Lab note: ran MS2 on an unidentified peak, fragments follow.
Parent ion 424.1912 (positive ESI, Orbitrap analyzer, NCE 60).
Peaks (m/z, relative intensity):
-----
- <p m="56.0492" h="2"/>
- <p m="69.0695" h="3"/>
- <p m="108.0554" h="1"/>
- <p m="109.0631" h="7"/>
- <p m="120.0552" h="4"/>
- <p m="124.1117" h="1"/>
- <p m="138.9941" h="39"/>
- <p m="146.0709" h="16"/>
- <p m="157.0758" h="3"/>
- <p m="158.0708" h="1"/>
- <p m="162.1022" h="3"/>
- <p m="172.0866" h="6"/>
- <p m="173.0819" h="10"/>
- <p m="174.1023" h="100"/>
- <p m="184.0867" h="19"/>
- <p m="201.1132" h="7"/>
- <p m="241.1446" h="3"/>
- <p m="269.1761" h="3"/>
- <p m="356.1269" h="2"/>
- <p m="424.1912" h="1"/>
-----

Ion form [M+H]+; neutral M computed as 424.1912 - 1.0073 = 423.1839.
Taking C23H26ClN5O from the 63 candidates at 5 ppm (+3.2 ppm error, RDBE 13).
Breaking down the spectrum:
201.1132 C11H13N4+, loss of C12H14ClNO
184.0867 C11H10N3+, loss of C12H17ClN2O
174.1023 C10H12N3+, loss of C13H15ClN2O
173.0819 C9H9N4+, loss of C14H18ClNO
172.0866 C10H10N3+, loss of C13H17ClN2O
162.1022 C9H12N3+, loss of C14H15ClN2O
146.0709 C8H8N3+, loss of C15H19ClN2O
138.9941 C7H4ClO+, loss of C16H23N5
120.0552 C6H6N3+, loss of C17H21ClN2O
Name: 1-(2-CHLOROBENZOYL)-N-CYCLOPENTYL-1'H-SPIRO[PIPERIDINE-4,2'-PYRIDO[2,3-B]PYRAZIN]-3'-AMINE; Formula: C23H26ClN5O; SMILES: O=C(c1ccccc1Cl)N1CCC2(CC1)Nc1cccnc1N=C2NC1CCCC1
Which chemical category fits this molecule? Organoheterocyclic compounds / Piperidines
